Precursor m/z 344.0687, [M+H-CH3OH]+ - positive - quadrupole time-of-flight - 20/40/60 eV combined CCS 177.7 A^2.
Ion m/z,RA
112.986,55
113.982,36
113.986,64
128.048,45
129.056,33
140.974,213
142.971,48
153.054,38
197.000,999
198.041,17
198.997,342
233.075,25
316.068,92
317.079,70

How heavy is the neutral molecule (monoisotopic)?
375.0874
Provide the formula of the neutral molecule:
C19H18ClNO5
Identify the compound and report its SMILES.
COC(=O)C(Cc1ccccc1)NC(=O)c1cc(Cl)c2c(c1)OCCO2
Assigned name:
methyl 2-[(8-chloro-2,3-dihydro-1,4-benzodioxin-6-yl)formamido]-3-phenylpropanoate
